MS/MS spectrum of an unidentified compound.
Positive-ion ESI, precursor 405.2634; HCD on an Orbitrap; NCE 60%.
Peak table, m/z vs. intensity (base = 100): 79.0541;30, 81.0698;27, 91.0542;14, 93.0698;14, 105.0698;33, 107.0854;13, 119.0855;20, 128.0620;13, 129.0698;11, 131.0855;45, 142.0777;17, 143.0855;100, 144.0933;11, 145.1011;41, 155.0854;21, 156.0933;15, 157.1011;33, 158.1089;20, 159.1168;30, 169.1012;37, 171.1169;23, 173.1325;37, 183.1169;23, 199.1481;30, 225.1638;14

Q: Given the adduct [M+H]+, what is the neutral mass? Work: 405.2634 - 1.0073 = 404.2561 Da.
Note: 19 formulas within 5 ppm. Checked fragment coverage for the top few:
C18H29FN10 +0.1 ppm, 100%
C24H36O5 -0.4 ppm, 100%
C25H40S2 -2.5 ppm, 100%
C25H37FOS +3.0 ppm, 100%
C25H32N4O -3.7 ppm, 100%
While C24H36O5 and C25H40S2 explain an equal share of the peaks, the assignment goes to C24H36O5 (-0.4 ppm, RDBE 7).
Product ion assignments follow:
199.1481 C15H19+, loss of C9H18O5
173.1325 C13H17+, loss of C11H20O5
169.1012 C13H13+, loss of C11H24O5
159.1168 C12H15+, loss of C12H22O5
157.1011 C12H13+, loss of C12H24O5
145.1011 C11H13+, loss of C13H24O5
143.0855 C11H11+, loss of C13H26O5
131.0855 C10H11+, loss of C14H26O5
105.0698 C8H9+, loss of C16H28O5
Likely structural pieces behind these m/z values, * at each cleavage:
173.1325 *CC1C(C)C=CC2=CC(C)CC(*)C21
159.1168 *C1CC(C)C=C2C=CC(C)C(*)C21
157.1011 *C1CC(C)C=C2C=CC(C)C(*)C21
Top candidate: lovastatin, C24H36O5, SMILES CCC(C)C(=O)OC1CC(C)C=C2C=CC(C)C(CCC3CC(O)CC(=O)O3)C21
NPClassifier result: Polyketides / Cyclic polyketides
Producer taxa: Aspergillus terreus, Monascus ruber, Monascus purpureus, Monascus pilosus and 1 more
